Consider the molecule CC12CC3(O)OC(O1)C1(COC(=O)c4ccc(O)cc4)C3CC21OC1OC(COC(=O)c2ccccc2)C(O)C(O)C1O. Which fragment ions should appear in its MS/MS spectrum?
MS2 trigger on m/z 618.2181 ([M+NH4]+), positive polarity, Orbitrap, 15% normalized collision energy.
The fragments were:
S >30%	179.070 [C10H11O3+],267.086 [C13H15O6+]
M 5-30%	249.076 [C13H13O5+],317.101 [C17H17O6+],427.139 [C23H23O8+]
W <5%	105.034 [C7H5O+],127.039 [C6H7O3+],151.075 [C9H11O2+],161.059 [C10H9O2+],231.066 [C13H11O4+],445.149 [C23H25O9+]
